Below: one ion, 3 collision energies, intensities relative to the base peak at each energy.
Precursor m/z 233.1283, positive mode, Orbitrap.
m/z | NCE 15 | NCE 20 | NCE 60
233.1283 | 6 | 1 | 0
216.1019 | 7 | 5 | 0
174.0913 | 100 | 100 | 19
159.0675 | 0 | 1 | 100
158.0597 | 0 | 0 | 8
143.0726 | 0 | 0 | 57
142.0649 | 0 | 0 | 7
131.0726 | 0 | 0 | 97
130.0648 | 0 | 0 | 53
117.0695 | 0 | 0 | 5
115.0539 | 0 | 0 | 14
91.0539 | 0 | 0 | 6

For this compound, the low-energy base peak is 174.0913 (C11H12NO+) and the high-energy base peak is 159.0675 (C10H9NO+).
PRECURSOR_TYPE: [M+H]+
Write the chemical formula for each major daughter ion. 174.0913 C11H12NO+, 159.0675 C10H9NO+, 143.0726 C10H9N+, 131.0726 C9H9N+, 130.0648 C9H8N+, 115.0539 C9H7+
Neutral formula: C13H16N2O2
What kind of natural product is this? Alkaloids; Tryptophan alkaloids; Simple indole alkaloids
Molecular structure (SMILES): COc1ccc2[nH]cc(CCNC(C)=O)c2c1
Which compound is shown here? Melatonin
Which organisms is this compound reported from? Homo sapiens, Trigonella foenum-graecum, Solanum lycopersicum and 7 more
